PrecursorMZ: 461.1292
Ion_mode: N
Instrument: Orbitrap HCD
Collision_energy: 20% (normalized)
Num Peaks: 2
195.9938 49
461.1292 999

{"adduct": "[M-H]-", "neutral_mass": "462.1362", "candidate_formulas": "C24H22N4O4S (+0.6 ppm), C15H22F4N4O8 (-1.9 ppm), C13H22ClF3N8O5 (+2.4 ppm), C25H15FN8O (+2.6 ppm); 169 CHNOPSFCl formulas within 5 ppm", "formula": "C24H22N4O4S", "groups": "amide; aniline nitrogen; sulfonamide; benzene ring; imidazole", "smiles": "O=C(NCc1ccc2c(c1)CCC2)c1ccc(NS(=O)(=O)c2ccc3[nH]c(=O)[nH]c3c2)cc1"}
